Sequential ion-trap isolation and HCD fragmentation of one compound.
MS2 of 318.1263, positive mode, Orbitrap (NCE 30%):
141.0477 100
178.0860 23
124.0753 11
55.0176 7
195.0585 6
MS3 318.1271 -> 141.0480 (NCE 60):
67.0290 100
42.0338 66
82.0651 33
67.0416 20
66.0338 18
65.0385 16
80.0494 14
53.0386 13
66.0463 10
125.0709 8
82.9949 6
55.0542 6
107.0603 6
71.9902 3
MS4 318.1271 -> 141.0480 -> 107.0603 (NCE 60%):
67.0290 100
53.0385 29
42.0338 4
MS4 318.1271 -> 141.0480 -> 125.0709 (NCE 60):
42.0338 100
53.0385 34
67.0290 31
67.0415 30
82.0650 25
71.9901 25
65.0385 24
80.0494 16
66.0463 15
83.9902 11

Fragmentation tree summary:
C16H20N3O2S+ -(C10H11NO2)-> C6H9N2S+ -(H2S)-> C6H7N2+
What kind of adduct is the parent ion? [M+H]+. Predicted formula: C16H19N3O2S. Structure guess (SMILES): COc1ccccc1NC(=O)CCSc1nc(C)cc(C)n1.
